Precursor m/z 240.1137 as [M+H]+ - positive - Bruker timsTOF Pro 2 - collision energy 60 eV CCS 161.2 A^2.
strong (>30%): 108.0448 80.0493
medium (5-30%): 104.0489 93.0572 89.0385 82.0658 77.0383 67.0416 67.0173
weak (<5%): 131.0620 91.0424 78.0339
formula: C14H13N3O
smiles: N#CCc1ccc(NC(=O)c2cc[nH]c2C)cc1
